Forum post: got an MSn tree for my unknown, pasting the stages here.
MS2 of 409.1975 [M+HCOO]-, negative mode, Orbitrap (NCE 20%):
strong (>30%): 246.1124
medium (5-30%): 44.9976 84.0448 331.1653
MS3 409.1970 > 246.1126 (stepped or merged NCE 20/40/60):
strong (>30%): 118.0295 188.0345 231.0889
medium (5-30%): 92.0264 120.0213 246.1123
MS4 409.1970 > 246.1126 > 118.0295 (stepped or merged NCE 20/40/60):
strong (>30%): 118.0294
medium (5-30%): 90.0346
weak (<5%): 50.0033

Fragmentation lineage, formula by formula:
C20H29N2O7- -(C6H13NO4)-> C14H16NO3- -(C7H12O2)-> C7H4NO-
Formula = C19H28N2O5
Smiles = COC(=O)CCCNC(=O)C(CC(C)C)NC(=O)c1ccc(OC)cc1
